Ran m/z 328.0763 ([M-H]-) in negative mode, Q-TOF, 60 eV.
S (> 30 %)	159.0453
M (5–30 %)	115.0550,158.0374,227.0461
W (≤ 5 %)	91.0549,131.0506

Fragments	159.0453 C10H7O2-, 115.0550 C9H7-
Formula	C16H15N3O3S
Smiles	Cc1ccc2oc(C(=O)Nc3nnc(C(C)C)s3)cc(=O)c2c1
